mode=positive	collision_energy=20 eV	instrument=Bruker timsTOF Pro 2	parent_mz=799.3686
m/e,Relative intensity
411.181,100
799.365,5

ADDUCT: [2M+Na]+
NEUTRAL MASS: 388.1899
FORMULA: C23H24N4O2
